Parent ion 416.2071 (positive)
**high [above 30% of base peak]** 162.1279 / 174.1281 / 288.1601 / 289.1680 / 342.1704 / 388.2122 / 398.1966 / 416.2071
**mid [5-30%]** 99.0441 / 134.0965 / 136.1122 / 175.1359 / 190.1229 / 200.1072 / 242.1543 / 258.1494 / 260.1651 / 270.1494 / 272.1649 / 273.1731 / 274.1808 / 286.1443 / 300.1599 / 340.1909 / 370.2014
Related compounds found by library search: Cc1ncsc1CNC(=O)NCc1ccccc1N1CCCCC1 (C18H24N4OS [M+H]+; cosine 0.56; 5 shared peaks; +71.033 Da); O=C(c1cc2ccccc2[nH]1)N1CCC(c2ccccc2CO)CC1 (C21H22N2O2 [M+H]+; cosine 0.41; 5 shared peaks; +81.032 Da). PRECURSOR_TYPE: [M+H]+. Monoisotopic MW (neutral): 415.1995. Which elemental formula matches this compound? C23H29NO6. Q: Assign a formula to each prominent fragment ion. 342.1704 C20H24NO4+; 289.1680 C17H23NO3+; 288.1601 C17H22NO3+. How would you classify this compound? Organoheterocyclic compounds / Azepanes. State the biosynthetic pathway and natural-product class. Alkaloids / Ornithine alkaloids / Stemona alkaloids. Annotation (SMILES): COC1=C(C)C(=O)OC12C(=O)C(C)=C1CCCCN3C(C4CC(C)C(=O)O4)CCC132. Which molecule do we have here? Protostemotinine. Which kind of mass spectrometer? Orbitrap ID-X. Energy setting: NCE 45.
